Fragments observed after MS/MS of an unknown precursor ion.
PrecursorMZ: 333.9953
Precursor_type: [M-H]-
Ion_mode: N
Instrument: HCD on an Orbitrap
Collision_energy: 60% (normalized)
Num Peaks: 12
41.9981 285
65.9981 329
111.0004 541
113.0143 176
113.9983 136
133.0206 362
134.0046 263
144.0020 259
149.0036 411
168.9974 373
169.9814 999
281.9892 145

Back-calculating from [M-H]-, 333.9953 + 1.0073 yields a neutral mass of 335.0026 Da.
The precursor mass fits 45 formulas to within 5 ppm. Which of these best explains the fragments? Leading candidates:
C15H8Cl2FN3O -0.8 ppm, 100%
C13H4ClF2N5O2 +1.2 ppm, 100%
C9H5F3N5O4P -1.6 ppm, 100%
C12H4F2N5O3P +1.8 ppm, 100%
Candidates C15H8Cl2FN3O and C13H4ClF2N5O2 explain the spectrum equally; C15H8Cl2FN3O is correct (-0.8 ppm, RDBE 12).
Explained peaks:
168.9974 C7H3ClFN2-, loss of C8H4ClNO
149.0036 C8H4ClN-, loss of C7H3ClFN2O
133.0206 C7H2FN2-, loss of C8H5Cl2NO
111.0004 C6H4Cl-, loss of C9H3ClFN3O
65.9981 C3NO-, loss of C12H7Cl2FN2
Q: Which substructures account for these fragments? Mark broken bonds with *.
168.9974 *C(*)=NNc1ccc(F)c(Cl)c1
111.0004 *c1ccc(Cl)cc1
Result: SC99 | C15H8Cl2FN3O | N#CC(=NNc1ccc(F)c(Cl)c1)C(=O)c1ccc(Cl)cc1
